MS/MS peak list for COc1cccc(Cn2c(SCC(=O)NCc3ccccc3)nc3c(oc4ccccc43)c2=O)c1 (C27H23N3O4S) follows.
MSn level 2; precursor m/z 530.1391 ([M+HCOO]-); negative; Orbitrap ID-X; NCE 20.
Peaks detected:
MEDIUM at m/z 230.0152 [C11H6N2O2S-], 484.1328 [C27H22N3O4S-].
LARGE at m/z 44.9978, 321.0879, 351.0807 [C19H15N2O3S-].
